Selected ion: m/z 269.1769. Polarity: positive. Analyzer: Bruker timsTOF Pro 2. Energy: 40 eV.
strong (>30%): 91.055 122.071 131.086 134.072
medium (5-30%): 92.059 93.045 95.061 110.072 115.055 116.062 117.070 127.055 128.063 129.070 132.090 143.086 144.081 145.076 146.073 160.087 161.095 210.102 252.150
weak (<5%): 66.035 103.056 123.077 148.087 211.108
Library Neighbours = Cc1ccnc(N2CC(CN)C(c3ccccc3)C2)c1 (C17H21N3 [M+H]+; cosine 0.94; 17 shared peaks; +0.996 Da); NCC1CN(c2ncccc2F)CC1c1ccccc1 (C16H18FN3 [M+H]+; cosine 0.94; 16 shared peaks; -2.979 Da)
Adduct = [M+H]+
Candidate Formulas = C16H20N4 (+3.1 ppm), C15H25ClN2 (-3.7 ppm), C15H24O4 (+8.1 ppm), C13H24N4S (-9.5 ppm); 11 CHNOPSFCl formulas within 10 ppm
Formula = C16H20N4
Fragments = 131.086 C10H11+; 122.071 C6H8N3+; 91.055 C7H7+
Groups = primary amine, benzene ring, pyrrolidine
Smiles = NCC1CN(c2nccnc2C)CC1c1ccccc1
